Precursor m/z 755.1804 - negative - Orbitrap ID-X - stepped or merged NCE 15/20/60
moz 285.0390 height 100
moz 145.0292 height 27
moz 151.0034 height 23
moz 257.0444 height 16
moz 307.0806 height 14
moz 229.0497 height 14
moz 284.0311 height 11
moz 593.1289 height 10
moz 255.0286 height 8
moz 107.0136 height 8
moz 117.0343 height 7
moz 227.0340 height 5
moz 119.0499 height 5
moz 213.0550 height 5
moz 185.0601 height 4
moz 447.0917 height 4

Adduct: [M-H]-
Formula: C36H36O18
Fragments: 285.0390 C15H9O6-, 151.0034 C7H3O4-, 145.0292 C9H5O2-
Class: Phenylpropanoids and polyketides > Flavonoids > Flavonoid glycosides
Np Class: Shikimates and Phenylpropanoids; Flavonoids; Flavonols
Groups: ester; phenol; alcohol; glycoside; benzene ring
Smiles: O=C(C=Cc1ccc(O)cc1)OC1C(Oc2c(-c3ccc(O)cc3)oc3cc(OC4OC(CO)C(O)C(O)C4O)cc(O)c3c2=O)OC(CO)C(O)C1O
